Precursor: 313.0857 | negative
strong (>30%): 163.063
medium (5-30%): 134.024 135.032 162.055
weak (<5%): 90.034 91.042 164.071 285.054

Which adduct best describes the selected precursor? [M-H]-. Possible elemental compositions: C11H20FO7P (-0.3 ppm), C13H18N2O5S (-2.1 ppm), C9H14F4N6S (-2.2 ppm), C12H16FN4O3P (-4.5 ppm); 32 CHNOPSFCl formulas within 5 ppm. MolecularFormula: C13H18N2O5S. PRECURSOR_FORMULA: C13H17N2O5S-. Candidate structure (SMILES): CCOC(=O)c1ccc(NS(=O)(=O)N2CCOCC2)cc1. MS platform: Orbitrap ID-X. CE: NCE 60.
